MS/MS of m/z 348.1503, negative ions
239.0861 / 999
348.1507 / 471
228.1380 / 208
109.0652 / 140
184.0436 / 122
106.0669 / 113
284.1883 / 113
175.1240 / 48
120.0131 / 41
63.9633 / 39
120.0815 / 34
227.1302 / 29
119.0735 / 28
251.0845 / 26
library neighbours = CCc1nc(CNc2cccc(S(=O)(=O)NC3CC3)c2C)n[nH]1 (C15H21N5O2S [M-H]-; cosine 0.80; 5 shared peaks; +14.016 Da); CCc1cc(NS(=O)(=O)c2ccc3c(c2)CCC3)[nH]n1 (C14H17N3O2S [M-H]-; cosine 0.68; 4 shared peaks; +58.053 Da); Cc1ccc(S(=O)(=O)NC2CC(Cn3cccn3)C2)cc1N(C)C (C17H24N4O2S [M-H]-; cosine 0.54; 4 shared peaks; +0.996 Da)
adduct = [M-H]-
formula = C16H23N5O2S
fragments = 239.0861 C11H15N2O2S-; 184.0436 C8H10NO2S-; 120.0815 C8H10N-; 120.0131 C3H6NO2S-; 63.9633 O2S-
smiles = CCc1nc(CNc2ccc(C)c(S(=O)(=O)NC3CC3)c2C)n[nH]1
instrument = Bruker timsTOF Pro 2
collision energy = stepped 20/40/60 eV
ccs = 178.6
